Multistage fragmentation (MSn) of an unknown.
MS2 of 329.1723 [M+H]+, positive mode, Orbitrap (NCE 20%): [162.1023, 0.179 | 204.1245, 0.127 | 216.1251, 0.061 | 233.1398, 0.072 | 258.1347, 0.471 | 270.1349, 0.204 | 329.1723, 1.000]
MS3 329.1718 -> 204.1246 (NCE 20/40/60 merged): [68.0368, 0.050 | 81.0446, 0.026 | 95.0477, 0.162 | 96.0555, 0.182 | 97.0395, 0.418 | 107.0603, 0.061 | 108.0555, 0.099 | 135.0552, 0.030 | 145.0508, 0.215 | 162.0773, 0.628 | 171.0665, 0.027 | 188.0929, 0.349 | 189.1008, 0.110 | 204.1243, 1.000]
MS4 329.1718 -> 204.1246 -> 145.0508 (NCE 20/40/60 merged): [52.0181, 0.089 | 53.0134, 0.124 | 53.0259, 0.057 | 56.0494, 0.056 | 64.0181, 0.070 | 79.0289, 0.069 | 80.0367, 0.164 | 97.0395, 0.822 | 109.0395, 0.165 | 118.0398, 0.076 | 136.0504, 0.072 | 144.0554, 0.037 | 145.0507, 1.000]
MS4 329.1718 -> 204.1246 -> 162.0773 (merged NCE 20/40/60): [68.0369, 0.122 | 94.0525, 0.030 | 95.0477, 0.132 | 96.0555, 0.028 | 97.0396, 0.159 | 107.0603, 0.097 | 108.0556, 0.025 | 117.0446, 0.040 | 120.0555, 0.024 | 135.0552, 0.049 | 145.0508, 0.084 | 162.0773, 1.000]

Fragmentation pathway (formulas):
C16H21N6O2+ -(C6H7NO2)-> C10H14N5+ -(C3H9N)-> C7H5N4+
C16H21N6O2+ -(C6H7NO2)-> C10H14N5+ -(C3H6)-> C7H8N5+
What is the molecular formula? C16H20N6O2. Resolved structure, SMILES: CC(=O)N1CC(C(=O)Nc2cc(C(C)C)nn2-c2ncccn2)C1.
